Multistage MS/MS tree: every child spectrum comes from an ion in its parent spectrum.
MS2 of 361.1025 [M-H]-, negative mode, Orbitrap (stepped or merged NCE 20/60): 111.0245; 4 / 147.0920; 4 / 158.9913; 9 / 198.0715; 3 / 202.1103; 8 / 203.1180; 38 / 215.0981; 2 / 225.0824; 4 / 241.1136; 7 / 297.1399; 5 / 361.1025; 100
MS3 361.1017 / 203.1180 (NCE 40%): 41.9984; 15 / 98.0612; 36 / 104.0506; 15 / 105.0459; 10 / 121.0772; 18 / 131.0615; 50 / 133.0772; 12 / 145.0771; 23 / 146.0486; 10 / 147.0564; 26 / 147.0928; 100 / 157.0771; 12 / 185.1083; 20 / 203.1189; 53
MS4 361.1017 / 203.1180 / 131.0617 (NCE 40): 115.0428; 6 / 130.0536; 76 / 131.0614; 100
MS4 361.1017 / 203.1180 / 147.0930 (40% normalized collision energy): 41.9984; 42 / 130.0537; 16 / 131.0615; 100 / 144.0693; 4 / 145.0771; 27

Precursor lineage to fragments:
C18H18FN2O3S-, minus C6H3FO2S gives C12H15N2O-, minus C4H8O gives C8H7N2-
C18H18FN2O3S-, minus C6H3FO2S gives C12H15N2O-, minus C3H4O gives C9H11N2-
Formula: C18H19FN2O3S
Smiles: Cc1ccc(NS(=O)(=O)c2ccc(F)cc2)cc1N1CCCCC1=O
